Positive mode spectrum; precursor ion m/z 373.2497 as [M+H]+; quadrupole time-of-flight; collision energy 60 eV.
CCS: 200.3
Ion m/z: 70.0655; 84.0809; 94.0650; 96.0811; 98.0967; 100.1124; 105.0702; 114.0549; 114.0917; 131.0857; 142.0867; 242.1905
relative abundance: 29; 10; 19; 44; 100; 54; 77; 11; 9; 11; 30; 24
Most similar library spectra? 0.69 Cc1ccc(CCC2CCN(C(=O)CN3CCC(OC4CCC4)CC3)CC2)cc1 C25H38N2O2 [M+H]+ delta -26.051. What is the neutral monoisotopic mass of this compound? 372.2413. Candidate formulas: C13H34FN6O3P (+2.7 ppm), C22H32N2O3 (+3.0 ppm), C17H33ClN6O (+5.3 ppm), C17H30F2N6O (-6.7 ppm); 29 CHNOPSFCl formulas within 10 ppm. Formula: C22H32N2O3. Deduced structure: C(CC1CCN(C2CCCCN(CC(=O)O)C2=O)CC1)c1ccc(C)cc1.
